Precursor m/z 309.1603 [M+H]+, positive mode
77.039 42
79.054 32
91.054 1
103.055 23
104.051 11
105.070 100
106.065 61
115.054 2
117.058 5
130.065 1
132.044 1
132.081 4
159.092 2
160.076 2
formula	C19H20N2O2
fragments	106.065 C7H8N+; 105.070 C8H9+; 77.039 C6H5+
diagnostic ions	77.039 = phenyl
rdbe	11
groups	amide, lactam, benzene ring
smiles	CC(C(=O)NC1CCN(c2ccccc2)C1=O)c1ccccc1
instrument	Bruker timsTOF Pro 2
collision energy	60 eV
ccs	175.6
